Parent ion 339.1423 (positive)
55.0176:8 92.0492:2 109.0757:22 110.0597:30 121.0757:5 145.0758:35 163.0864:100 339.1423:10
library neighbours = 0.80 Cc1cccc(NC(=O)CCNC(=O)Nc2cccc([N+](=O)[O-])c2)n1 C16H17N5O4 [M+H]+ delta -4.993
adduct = [M+H]+
formula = C16H17F3N4O
precursor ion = C16H18F3N4O+
fragments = 163.0864 C9H11N2O+; 145.0758 C9H9N2+; 109.0757 C6H9N2+
groups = amide; pyridine; pyrazole; trifluoromethyl
smiles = Cc1ccnc(NC(=O)CCn2nc(C(F)(F)F)cc2C2CC2)c1
instrument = Orbitrap ID-X
collision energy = NCE 20/30/60 merged
